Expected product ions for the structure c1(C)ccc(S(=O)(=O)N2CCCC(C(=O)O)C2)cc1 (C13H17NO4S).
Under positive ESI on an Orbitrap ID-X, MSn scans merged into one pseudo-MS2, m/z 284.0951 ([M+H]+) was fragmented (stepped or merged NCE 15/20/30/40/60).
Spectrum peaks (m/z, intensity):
peak_list = [
    (56.049, 2),
    (65.038, 14),
    (68.049, 2),
    (82.065, 4),
    (83.073, 2),
    (91.054, 100),
    (94.041, 4),
    (109.065, 59),
    (155.016, 59),
    (184.043, 45),
    (186.128, 3),
    (238.090, 78),
    (266.084, 28),
    (284.095, 18)
]
